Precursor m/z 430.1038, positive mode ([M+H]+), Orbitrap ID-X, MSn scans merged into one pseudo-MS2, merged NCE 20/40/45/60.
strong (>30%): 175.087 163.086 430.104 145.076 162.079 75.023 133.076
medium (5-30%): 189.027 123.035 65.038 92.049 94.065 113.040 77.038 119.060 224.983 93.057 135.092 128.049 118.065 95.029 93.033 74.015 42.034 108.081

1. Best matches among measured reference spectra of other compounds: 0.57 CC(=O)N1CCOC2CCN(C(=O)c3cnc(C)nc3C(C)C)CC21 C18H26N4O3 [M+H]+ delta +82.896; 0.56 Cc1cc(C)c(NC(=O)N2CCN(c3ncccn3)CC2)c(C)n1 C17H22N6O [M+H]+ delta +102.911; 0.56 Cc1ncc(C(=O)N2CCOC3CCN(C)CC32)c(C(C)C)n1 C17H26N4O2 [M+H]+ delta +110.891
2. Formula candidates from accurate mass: C12H20FN5O9S (-0.1 ppm), C16H15N9O4S (-0.6 ppm), C18H18F3N3O4S (-1.1 ppm), C15H25ClFN3O4S2 (+1.4 ppm); 129 CHNOPSFCl formulas within 5 ppm
3. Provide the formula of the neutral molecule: C18H18F3N3O4S
4. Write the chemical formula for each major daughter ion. 175.087 C10H11N2O+; 163.086 C9H11N2O+; 145.076 C9H9N2+
5. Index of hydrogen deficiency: 10
6. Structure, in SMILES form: n1c(C)c(-c2ccco2)c(C)n1CCNS(=O)(=O)c1ccc(OC(F)(F)F)cc1
